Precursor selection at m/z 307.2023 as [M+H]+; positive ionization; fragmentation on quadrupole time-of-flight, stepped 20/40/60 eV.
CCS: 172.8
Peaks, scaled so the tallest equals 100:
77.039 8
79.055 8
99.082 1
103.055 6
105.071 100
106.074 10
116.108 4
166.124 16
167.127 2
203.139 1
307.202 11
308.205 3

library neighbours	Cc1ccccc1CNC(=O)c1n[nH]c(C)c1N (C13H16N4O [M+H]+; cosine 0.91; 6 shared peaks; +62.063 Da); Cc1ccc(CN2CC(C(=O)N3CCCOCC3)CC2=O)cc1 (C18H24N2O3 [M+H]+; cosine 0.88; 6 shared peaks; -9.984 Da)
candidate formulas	C17H26N2O3 (+2.2 ppm), C11H27N6O2P (+5.6 ppm), C15H23FN6 (-5.9 ppm); 14 CHNOPSFCl formulas within 10 ppm
formula	C17H26N2O3
fragments	166.124 C10H16NO+, 105.071 C8H9+, 103.055 C8H7+, 79.055 C6H7+, 77.039 C6H5+
groups	alcohol, urea, benzene ring
smiles	Cc1ccc(CN(CCO)C(=O)NC(C)C2CCOC2)cc1
